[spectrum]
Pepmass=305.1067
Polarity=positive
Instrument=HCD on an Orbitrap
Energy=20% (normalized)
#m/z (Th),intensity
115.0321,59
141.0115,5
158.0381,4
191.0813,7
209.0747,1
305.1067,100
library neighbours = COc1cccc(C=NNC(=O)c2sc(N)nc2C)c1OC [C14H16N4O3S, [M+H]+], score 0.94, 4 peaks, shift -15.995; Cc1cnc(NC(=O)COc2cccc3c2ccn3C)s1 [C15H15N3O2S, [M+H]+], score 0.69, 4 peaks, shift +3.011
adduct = [M+H]+
formula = C14H16N4O2S
precursor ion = C14H17N4O2S+
fragments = 191.0813 C10H11N2O2+; 158.0381 C5H8N3OS+; 141.0115 C5H5N2OS+; 115.0321 C4H7N2S+
groups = amide, benzene ring, thiazole
smiles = CCOc1ccccc1C=NNC(=O)c1sc(N)nc1C
